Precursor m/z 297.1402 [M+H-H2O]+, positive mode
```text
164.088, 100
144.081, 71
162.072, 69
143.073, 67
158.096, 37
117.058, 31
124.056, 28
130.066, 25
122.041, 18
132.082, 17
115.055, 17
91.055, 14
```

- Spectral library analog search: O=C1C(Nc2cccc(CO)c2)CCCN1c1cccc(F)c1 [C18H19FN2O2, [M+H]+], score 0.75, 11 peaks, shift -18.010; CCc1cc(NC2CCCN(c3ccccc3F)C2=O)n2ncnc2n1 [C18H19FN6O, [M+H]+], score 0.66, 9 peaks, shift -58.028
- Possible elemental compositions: C18H19FN2O2 (+1.4 ppm), C15H23ClF4 (+3.3 ppm), C18H22N2OS (-5.7 ppm), C13H25F2O4P (-7.5 ppm), C12H24ClFN2O4 (+8.4 ppm); 39 CHNOPSFCl formulas within 10 ppm
- Neutral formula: C18H19FN2O2
- Exercise: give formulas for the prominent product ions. 164.088 C10H11FN+; 162.072 C10H9FN+; 158.096 C11H12N+; 144.081 C10H10N+; 143.073 C10H9N+
- Key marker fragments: 91.055 = benzyl/tropylium
- List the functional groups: lactam; alcohol; aniline nitrogen; benzene ring; aryl fluoride
- Structural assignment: O=C1C(Nc2cccc(CO)c2)CCCN1c1ccccc1F
- Which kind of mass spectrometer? Bruker timsTOF Pro 2
- Energy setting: 40 eV
- CCS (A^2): 163.6
